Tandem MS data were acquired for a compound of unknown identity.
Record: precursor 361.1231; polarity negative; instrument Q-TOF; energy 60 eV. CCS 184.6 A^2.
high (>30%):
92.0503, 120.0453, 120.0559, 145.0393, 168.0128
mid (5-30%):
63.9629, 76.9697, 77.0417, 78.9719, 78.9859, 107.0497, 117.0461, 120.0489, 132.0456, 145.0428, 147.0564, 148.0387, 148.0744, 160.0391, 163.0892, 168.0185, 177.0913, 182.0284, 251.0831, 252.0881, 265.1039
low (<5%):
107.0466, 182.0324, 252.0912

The [M-H]- assignment implies a neutral mass of 361.1231 + 1.0073 = 362.1304 Da.
With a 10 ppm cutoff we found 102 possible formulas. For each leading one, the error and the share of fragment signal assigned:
C11H22N8O2S2 -0.9 ppm, 93%
C18H22N2O4S +1.0 ppm, 95%
C17H20FN4O2P -1.1 ppm, 89%
C15H23FN2O5S -2.2 ppm, 93%
C13H23ClN6O2S +3.3 ppm, 93%
Since C18H22N2O4S explains more fragment intensity than any rival, it was chosen (+1.0 ppm, RDBE 9).
Product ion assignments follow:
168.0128 C7H6NO2S-, loss of C11H15NO2
163.0892 C9H11N2O-, loss of C9H10O3S
145.0393 C8H5N2O-, loss of C10H16O3S
132.0456 C8H6NO-, loss of C10H15NO3S
120.0453 C7H6NO-, loss of C11H15NO3S
92.0503 C6H6N-, loss of C12H15NO4S
63.9629 O2S-, loss of C18H21N2O2
The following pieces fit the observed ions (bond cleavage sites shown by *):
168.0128 *c1ccccc1NS(C)(=O)=O
163.0892 *CN(C)C(=O)c1ccccc1N*
145.0393 *Nc1ccccc1C(=O)N(*)C
132.0456 *c1ccccc1C(=O)N(*)C
Everything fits 2-methanesulfonamido-N-[(2-methoxy-5-methylphenyl)methyl]-N-methylbenzamide, C18H22N2O4S, SMILES COc1ccc(C)cc1CN(C)C(=O)c1ccccc1NS(C)(=O)=O.
